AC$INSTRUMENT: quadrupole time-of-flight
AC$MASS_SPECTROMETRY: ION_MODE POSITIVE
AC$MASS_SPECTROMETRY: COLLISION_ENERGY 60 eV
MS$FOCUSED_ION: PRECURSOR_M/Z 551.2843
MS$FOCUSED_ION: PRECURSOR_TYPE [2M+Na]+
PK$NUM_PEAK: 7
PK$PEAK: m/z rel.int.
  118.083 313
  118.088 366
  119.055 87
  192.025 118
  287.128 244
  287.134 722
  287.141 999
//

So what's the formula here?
C14H20N2O3
Exam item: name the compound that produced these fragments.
N-(6-methoxy-2-methylpyridin-3-yl)-2-methyloxane-3-carboxamide
Deduced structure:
COc1ccc(NC(=O)C2CCCOC2C)c(C)n1
